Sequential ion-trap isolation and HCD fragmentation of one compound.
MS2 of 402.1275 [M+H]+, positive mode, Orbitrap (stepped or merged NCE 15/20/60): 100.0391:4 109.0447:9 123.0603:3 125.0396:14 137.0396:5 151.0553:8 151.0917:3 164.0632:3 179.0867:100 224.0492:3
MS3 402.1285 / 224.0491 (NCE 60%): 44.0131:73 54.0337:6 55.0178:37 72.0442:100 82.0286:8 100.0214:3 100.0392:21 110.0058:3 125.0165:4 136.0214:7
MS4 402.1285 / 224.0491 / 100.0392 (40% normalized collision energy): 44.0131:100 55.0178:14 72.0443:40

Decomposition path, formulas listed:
C20H21FN3O3S+, minus C11H11FO gives C9H10N3O2S+
FORMULA	C20H20FN3O3S
SMILES	CC1(C)CC(NC(=O)CCc2nc(-c3cccs3)no2)c2ccc(F)cc2O1
